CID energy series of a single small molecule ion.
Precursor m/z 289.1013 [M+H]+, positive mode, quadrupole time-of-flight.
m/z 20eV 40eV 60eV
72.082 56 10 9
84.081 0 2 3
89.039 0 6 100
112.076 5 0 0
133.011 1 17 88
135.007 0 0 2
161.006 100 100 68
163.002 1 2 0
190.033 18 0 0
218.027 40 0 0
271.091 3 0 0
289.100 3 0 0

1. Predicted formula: C15H16N2O2S
2. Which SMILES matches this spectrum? O=C(NCC(=O)N1CCCC1)c1csc2ccccc12
3. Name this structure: N-[2-oxo-2-(pyrrolidin-1-yl)ethyl]-1-benzothiophene-3-carboxamide
